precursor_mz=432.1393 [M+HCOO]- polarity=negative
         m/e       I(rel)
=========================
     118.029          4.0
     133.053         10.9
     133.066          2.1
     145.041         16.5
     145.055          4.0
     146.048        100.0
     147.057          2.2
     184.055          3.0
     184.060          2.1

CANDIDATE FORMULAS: C19H24ClF2NO3 (-0.5 ppm), C13H22FN9S2 (-3.3 ppm), C20H19F2N3O3 (+4.3 ppm), C12H21N9O4S (-6.8 ppm), C16H28Cl2FNO4 (+8.1 ppm); 109 CHNOPSFCl formulas within 10 ppm
FORMULA: C20H19F2N3O3
FRAGMENTS: 146.048 C8H6N2O-, 145.041 C8H5N2O-, 118.029 C7H4NO-
NAME: 5-({1-[4-(difluoromethoxy)phenyl]-2-oxopiperidin-3-yl}amino)-2,3-dihydro-1H-indol-2-one
SMILES: O=C1Cc2cc(NC3CCCN(c4ccc(OC(F)F)cc4)C3=O)ccc2N1
INSTRUMENT: Bruker timsTOF Pro 2
COLLISION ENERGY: 60 eV
CCS: 273.7
